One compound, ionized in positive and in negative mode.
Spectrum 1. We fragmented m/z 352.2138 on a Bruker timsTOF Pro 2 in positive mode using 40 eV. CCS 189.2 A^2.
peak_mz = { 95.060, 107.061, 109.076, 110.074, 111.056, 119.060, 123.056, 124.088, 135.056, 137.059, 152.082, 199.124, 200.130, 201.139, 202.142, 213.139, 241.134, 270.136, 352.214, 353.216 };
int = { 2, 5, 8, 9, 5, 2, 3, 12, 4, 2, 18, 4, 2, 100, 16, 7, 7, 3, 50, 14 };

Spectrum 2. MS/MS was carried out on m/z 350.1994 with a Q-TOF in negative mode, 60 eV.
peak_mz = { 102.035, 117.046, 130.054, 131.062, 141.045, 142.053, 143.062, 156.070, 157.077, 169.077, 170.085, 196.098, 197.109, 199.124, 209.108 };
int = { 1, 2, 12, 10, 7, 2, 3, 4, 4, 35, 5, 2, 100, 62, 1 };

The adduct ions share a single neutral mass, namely 351.2065 from 352.2138 as [M+H]+; 351.2067 from 350.1994 as [M-H]-.
Question: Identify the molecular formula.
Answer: C20H25N5O
Question: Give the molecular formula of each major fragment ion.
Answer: from the [M+H]+ precursor, 241.134 C15H17N2O+, 213.139 C14H17N2+, 201.139 C13H17N2+, 152.082 C7H10N3O+, 124.088 C6H10N3+
Question: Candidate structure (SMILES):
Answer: Cc1nn(C)cc1NC(=O)Cn1c(C2CCCCC2)nc2ccccc21
Question: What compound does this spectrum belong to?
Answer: 2-(2-cyclohexyl-1H-1,3-benzodiazol-1-yl)-N-(1,3-dimethyl-1H-pyrazol-4-yl)acetamide
